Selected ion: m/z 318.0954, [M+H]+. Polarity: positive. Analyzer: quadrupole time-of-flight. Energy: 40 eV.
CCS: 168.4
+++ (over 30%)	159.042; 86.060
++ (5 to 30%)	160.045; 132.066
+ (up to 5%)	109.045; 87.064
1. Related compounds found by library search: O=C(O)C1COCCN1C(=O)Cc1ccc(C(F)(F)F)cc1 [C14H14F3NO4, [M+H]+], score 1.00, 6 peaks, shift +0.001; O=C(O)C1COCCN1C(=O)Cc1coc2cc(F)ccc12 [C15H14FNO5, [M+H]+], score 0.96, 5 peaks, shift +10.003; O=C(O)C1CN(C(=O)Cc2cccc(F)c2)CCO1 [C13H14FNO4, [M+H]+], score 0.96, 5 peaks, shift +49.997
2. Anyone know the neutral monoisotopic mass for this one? 317.0875
3. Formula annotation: C14H14F3NO4
4. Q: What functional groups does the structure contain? carboxylic acid; amide; benzene ring; morpholine; trifluoromethyl
5. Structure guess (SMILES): O=C(O)C1COCCN1C(=O)Cc1cccc(C(F)(F)F)c1
6. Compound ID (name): 4-{2-[3-(trifluoromethyl)phenyl]acetyl}morpholine-3-carboxylic acid
